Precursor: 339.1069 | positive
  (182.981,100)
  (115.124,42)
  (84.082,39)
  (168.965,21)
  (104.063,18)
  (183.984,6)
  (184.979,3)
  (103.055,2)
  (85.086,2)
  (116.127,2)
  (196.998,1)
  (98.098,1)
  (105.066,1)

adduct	[M+H]+
neutral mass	338.0994
formula	C16H23BrN2O
smiles	c1ccc(Br)c(C(C)CC(=O)N2CCC(CNC)C2)c1
name	3-(2-bromophenyl)-1-{3-[(methylamino)methyl]pyrrolidin-1-yl}butan-1-one
instrument	Bruker timsTOF Pro 2
collision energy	40 eV
ccs	162.9
